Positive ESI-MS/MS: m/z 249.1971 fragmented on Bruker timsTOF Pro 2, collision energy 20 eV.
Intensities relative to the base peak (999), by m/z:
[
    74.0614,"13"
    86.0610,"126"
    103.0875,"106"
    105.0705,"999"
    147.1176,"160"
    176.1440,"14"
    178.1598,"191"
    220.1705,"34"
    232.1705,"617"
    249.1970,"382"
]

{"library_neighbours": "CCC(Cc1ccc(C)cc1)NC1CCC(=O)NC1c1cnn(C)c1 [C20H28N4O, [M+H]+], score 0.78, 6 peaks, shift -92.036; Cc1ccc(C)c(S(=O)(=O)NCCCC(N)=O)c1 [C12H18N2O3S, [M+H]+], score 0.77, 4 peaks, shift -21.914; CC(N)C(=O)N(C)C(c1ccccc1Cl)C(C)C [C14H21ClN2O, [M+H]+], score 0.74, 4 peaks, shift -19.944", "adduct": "[M+H]+", "candidate_formulas": "C12H25FN2O2 (-0.7 ppm), C14H29ClO (-3.5 ppm), C15H24N2O (+3.9 ppm); 5 CHNOPSFCl formulas within 10 ppm", "formula": "C15H24N2O", "precursor_ion": "C15H25N2O+", "rdbe": "5", "groups": "amide, primary amine, benzene ring", "smiles": "CCC(Cc1ccc(C)cc1)N(C)C(=O)CCN"}
